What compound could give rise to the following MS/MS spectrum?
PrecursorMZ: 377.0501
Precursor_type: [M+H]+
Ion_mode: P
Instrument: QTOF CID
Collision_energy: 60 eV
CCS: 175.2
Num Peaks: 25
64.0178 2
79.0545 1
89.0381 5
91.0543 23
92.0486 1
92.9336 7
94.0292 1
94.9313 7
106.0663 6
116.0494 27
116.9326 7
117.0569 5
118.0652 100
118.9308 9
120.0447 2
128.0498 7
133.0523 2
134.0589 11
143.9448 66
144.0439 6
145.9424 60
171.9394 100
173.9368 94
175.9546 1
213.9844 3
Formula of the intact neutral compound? C17H17BrN2O3. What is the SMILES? CC(C)n1cc(Br)cc1C(=O)N1CC(C(=O)O)c2ccccc21.
